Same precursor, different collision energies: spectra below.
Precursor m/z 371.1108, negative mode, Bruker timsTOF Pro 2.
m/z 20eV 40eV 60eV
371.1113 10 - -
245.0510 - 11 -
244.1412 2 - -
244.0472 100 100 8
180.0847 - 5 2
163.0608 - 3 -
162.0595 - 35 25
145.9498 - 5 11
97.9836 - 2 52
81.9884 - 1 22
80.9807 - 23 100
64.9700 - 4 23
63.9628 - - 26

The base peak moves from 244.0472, C10H14NO2S2-, at the lowest energy to 80.9807, C4HS-, at the highest.
Q: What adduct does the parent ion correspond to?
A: [M-H]-
Q: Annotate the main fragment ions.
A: 244.0472 C10H14NO2S2-, 162.0595 C6H12NO2S-, 145.9498 C4H2O2S2-, 81.9884 C4H2S-, 80.9807 C4HS-, 64.9700 HO2S-, 63.9628 O2S-
Q: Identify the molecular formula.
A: C16H24N2O4S2
Q: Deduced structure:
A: CC1CCN(S(=O)(=O)c2ccc(C(=O)NCC3(C)COC3)s2)CC1
